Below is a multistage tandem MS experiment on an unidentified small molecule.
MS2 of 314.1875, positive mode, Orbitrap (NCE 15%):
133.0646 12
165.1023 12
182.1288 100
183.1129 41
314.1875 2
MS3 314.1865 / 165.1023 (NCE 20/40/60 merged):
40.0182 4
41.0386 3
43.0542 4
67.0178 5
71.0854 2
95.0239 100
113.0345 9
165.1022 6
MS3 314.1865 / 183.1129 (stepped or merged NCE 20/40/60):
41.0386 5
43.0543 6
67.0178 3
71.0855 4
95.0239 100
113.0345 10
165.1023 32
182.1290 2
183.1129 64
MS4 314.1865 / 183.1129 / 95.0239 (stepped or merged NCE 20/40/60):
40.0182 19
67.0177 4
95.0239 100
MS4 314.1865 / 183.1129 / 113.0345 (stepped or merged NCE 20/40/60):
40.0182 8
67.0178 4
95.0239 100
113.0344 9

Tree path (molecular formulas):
C18H24N3O2+, minus C9H11NO gives C9H13N2O+
Which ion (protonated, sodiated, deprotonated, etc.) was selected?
[M+H]+
Give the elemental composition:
C18H23N3O2
SMILES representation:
CCC(CC)n1ccc(C(=O)NC2c3ccccc3CC2O)n1
